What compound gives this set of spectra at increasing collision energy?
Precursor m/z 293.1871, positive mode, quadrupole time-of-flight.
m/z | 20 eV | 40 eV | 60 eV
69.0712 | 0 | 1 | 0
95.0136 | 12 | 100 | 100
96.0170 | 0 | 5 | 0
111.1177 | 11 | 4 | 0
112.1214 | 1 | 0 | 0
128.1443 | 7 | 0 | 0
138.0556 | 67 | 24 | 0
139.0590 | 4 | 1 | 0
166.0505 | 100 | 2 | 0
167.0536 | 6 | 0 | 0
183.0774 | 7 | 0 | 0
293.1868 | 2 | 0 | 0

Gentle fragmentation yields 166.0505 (C8H8NO3+) as the main ion, while stronger fragmentation makes 95.0136 (C5H3O2+) the main ion.
PRECURSOR_TYPE: [M+H]+. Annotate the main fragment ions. 166.0505 C8H8NO3+, 138.0556 C7H8NO2+, 111.1177 C8H15+, 95.0136 C5H3O2+. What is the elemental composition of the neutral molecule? C16H24N2O3. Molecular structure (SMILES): CC1CCC(C)(NC(=O)C(C)NC(=O)c2ccoc2)CC1.
